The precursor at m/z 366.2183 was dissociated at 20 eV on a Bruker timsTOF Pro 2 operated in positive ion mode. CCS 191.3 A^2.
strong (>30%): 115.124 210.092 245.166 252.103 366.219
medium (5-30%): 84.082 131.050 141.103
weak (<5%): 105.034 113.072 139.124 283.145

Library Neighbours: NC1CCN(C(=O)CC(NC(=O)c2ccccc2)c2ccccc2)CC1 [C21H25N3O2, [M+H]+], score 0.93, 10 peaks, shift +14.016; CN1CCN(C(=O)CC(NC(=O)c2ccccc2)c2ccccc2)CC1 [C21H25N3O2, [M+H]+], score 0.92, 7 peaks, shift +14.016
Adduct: [M+H]+
Neutral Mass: 365.2103
Formula: C22H27N3O2
Fragments: 252.103 C16H14NO2+, 245.166 C15H21N2O+, 210.092 C14H12NO+, 141.103 C7H13N2O+, 115.124 C6H15N2+
Diagnostic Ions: 105.034 = benzoyl, 84.082 = tetrahydropyridinium (piperidine type)
Smiles: CNC1CCN(C(=O)CC(NC(=O)c2ccccc2)c2ccccc2)CC1
